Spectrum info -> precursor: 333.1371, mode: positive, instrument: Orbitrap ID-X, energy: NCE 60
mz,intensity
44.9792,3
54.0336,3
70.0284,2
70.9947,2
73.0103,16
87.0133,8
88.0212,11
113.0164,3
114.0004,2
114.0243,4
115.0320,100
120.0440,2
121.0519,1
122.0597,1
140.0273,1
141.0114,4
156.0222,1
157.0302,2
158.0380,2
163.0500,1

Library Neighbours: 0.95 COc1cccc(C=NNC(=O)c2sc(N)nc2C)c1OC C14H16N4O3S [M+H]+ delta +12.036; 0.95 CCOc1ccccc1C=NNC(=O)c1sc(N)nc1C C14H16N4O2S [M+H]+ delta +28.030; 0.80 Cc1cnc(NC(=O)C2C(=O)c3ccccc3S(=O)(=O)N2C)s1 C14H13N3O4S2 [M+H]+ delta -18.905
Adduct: [M+H]+
Formula: C16H20N4O2S
Precursor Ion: C16H21N4O2S+
Fragments: 141.0114 C5H5N2OS+; 115.0320 C4H7N2S+; 114.0243 C4H6N2S+
Smiles: s1c(N)nc(C)c1C(=O)NN=Cc1ccc(OCCCC)cc1
